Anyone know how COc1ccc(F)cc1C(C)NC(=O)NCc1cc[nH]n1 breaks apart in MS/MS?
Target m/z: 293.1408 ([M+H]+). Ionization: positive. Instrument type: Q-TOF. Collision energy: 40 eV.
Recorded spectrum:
Intense (above 30% of base peak)	81.046 / 103.055 / 138.048 / 153.072
Moderate (5-30%)	77.040 / 98.072 / 123.061
Faint (below 5%)	109.046 / 133.066 / 137.041
Ion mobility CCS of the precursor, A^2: 165.4
